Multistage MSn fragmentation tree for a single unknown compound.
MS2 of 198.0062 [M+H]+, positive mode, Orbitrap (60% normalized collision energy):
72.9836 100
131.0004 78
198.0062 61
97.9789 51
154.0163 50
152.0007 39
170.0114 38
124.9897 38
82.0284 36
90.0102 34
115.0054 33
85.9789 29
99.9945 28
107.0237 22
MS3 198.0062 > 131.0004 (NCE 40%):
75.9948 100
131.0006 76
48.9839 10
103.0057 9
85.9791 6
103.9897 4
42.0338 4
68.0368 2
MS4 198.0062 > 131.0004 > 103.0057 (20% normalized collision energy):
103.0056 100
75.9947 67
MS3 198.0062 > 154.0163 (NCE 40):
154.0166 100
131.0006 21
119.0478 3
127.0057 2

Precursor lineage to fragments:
C7H5ClN3O2+ -(CO2)-> C6H5ClN3+
1. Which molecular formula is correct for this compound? C7H4ClN3O2
2. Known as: 6-Chloroimidazo[1,2-a]pyrimidine-2-carboxylic acid
3. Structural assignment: O=C(O)c1cn2cc(Cl)cnc2n1
